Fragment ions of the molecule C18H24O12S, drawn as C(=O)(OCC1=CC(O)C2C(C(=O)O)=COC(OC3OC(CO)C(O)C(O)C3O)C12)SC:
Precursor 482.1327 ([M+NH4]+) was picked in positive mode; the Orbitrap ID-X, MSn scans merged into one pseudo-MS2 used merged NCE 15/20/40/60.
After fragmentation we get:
65.0385 48 | 67.0541 8 | 74.9897 3 | 75.0228 2
77.0385 6 | 79.0541 4 | 85.0280 3 | 91.0541 100
95.0490 8 | 119.0490 55 | 129.0333 4 | 131.0490 11
145.0490 2 | 147.0438 59 | 165.0544 11 | 175.0390 56
193.0492 72 | 267.0321 29 | 285.0429 24
